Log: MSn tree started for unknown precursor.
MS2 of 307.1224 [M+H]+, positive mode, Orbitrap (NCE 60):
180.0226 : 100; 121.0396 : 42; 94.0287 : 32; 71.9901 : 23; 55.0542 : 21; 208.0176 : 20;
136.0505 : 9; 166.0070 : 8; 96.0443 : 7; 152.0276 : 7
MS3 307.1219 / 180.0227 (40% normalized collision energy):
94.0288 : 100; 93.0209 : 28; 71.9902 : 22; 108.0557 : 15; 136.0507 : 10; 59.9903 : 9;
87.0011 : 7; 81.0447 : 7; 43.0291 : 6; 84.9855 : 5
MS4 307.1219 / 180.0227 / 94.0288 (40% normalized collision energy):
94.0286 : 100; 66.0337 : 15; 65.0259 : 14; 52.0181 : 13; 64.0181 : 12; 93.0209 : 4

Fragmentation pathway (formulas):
C14H19N4O2S+, minus C7H13NO gives C7H6N3OS+
1. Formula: C14H18N4O2S
2. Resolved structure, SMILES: n1(C2CCCCC2)c(SCC(N)=O)nnc1-c1ccco1
